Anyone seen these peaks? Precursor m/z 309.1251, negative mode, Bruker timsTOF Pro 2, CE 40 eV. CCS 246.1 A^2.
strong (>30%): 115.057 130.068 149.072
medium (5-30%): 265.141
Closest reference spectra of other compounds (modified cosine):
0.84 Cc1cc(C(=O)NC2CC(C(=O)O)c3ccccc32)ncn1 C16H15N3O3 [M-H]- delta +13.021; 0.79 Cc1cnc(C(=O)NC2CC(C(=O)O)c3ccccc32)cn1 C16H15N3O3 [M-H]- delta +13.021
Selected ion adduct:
[M-H]-
Neutral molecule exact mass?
310.1317
What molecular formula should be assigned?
C18H18N2O3
Note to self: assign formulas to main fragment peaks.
149.072 C8H9N2O-; 130.068 C9H8N-; 115.057 C9H7-
Propose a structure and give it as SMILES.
CCc1ccnc(C(=O)NC2CC(C(=O)O)c3ccccc32)c1
